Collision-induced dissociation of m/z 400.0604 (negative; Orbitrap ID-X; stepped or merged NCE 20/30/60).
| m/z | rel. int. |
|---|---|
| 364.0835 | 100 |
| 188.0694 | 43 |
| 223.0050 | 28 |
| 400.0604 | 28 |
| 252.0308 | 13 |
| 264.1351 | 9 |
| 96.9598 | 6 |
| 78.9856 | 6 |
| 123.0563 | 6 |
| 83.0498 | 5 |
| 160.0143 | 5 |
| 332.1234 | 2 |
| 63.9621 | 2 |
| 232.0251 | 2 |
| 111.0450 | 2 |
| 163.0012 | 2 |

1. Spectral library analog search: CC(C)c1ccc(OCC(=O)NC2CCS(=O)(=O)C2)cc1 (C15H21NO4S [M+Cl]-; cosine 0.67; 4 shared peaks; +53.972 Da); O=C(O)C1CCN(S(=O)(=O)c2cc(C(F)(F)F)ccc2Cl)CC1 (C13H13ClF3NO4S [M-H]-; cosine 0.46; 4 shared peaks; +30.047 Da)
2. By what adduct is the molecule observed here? [M+Cl]-
3. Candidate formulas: C15H18F3NO4S (+0.4 ppm), C14H16F4N3O2P (-1.7 ppm), C8H22Cl2N7O3P (+3.1 ppm), C12H16F5NO6 (+3.3 ppm); 58 CHNOPSFCl formulas within 5 ppm
4. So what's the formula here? C15H18F3NO4S
5. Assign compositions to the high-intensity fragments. 364.0835 C15H17F3NO4S-; 252.0308 C9H9F3NO2S-; 223.0050 C8H6F3O2S-; 188.0694 C9H9F3N-; 96.9598 HO4S-
6. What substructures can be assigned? amide; sulfone; alcohol; benzene ring; trifluoromethyl
7. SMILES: CS(=O)(=O)c1cc(CNC(=O)C2(O)CCCC2)cc(C(F)(F)F)c1
